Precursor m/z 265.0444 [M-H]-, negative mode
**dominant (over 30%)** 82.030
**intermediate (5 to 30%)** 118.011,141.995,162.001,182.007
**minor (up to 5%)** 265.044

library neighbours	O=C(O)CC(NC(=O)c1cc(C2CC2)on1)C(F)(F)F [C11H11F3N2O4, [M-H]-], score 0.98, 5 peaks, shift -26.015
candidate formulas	C9H9F3N2O4 (+0.9 ppm), C7H14F3O5P (-5.3 ppm), C9H13Cl2FN4 (+5.8 ppm), C7H14F4N2S2 (-6.7 ppm), C9H15ClN2O3S (+9.3 ppm); 39 CHNOPSFCl formulas within 10 ppm
formula	C9H9F3N2O4
fragments	182.007 C5H3F3NO3-; 162.001 C5H2F2NO3-; 141.995 C5HFNO3-; 118.011 C4H2F2NO-; 82.030 C4H4NO-
smiles	Cc1cc(C(=O)NC(CC(=O)O)C(F)(F)F)no1
instrument	Bruker timsTOF Pro 2
collision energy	20 eV
ccs	152.5
